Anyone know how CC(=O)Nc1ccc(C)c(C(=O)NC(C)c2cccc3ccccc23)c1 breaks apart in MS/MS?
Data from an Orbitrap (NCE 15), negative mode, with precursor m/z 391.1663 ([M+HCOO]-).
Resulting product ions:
mz,intensity,formula
44.998,44,
345.110,2,
345.159,100,C22H21N2O2-
